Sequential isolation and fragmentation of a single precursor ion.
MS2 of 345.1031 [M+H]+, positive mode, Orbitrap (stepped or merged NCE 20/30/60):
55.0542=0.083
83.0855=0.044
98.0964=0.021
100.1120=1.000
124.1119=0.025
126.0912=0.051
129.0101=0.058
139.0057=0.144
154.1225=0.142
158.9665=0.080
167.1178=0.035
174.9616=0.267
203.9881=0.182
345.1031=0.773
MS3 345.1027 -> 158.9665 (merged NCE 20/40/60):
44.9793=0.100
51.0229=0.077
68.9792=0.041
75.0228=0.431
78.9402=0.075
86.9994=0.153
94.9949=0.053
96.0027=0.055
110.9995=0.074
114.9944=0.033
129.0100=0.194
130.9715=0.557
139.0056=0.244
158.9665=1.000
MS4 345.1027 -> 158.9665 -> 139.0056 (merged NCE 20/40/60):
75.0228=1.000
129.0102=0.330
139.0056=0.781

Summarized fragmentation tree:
C15H22ClN2O3S+ -(C9H18N2O2)-> C6H4ClOS+
{"formula": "C15H21ClN2O3S", "smiles": "CC1CCN(C(=O)CCNS(=O)(=O)c2ccc(Cl)cc2)CC1"}
